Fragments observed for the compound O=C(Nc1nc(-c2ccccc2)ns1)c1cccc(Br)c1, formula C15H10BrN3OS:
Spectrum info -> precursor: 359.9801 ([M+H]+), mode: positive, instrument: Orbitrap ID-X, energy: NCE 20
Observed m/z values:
359.9795 = 100, 182.9439 = 23, 256.9376 = 13, 97.0104 = 3
